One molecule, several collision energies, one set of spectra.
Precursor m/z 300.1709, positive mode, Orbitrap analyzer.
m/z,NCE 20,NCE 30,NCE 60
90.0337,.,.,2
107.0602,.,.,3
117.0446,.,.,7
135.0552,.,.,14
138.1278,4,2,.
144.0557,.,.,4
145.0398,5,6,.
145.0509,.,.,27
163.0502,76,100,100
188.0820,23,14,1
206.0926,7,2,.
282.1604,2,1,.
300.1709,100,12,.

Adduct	[M+H]+
Fragments	188.0820 C10H10N3O+
Formula	C17H21N3O2
Smiles	C1N(C(=O)c2cccc3[nH]cnc23)CCOCC12CCCC2
